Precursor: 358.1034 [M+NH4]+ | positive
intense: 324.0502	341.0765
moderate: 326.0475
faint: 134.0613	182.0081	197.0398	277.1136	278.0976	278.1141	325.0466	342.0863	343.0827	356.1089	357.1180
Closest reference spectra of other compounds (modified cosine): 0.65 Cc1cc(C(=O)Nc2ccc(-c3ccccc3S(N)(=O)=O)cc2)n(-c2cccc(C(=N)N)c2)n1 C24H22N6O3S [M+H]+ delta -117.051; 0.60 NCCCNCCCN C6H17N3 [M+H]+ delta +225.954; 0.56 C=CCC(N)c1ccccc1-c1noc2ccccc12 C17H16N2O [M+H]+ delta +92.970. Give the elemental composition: C15H14F2N2O3S. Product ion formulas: 341.0765 C15H15F2N2O3S+, 324.0502 C15H12F2NO3S+. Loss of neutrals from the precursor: H3N (ammonia from the adduct) to 341.0765. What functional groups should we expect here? amide, sulfonamide, benzene ring, aryl fluoride. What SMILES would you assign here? NC(=O)c1cccc(CNS(=O)(=O)Cc2c(F)cccc2F)c1. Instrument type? Bruker timsTOF Pro 2. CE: 20 eV. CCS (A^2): 177.0.
